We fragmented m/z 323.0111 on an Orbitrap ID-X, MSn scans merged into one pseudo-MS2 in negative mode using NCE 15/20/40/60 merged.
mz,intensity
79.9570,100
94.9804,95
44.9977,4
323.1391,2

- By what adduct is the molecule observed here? [M+HCOO]-
- So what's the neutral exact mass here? 278.0130
- What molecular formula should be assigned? C6H14O8S2
- Label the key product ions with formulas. 94.9804 CH3O3S-; 79.9570 O3S-
- Indicative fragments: 79.9570 = SO3 radical anion
- Chemical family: Organic sulfonic acids and derivatives / Organosulfonic acids and derivatives
- Predicted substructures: alcohol
- Proposed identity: Treosulfan
- Write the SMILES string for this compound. CS(=O)(=O)OCC(O)C(O)COS(C)(=O)=O
